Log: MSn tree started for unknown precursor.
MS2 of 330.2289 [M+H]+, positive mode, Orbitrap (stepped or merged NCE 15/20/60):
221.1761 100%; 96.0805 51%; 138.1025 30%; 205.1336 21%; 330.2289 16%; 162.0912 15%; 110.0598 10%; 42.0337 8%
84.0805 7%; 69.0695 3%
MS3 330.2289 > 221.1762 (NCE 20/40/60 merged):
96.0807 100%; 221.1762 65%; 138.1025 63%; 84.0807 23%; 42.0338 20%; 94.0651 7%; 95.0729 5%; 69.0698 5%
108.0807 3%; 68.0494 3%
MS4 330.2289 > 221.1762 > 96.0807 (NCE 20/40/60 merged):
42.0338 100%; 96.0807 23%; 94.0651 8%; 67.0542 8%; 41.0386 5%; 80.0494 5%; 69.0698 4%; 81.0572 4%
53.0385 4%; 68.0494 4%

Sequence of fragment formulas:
C18H28N5O+ -(C6H7NO)-> C12H21N4+ -(C6H11N3)-> C6H10N+
Question: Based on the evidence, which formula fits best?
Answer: C18H27N5O
Question: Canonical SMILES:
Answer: Cc1cccnc1OC1CCN(Cc2nnc(C(C)C)n2C)CC1
